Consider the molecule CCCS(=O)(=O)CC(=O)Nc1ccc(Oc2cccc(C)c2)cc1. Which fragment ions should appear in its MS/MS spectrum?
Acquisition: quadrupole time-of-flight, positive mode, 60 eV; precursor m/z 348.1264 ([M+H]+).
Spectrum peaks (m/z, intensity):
strong (>30%): 91.055 93.058 154.078
medium (5-30%): 80.051 104.050 108.045 115.055 128.062 129.070 132.045 133.053 141.070 153.070 155.086 168.058 169.101 197.097 199.100 200.107 223.100
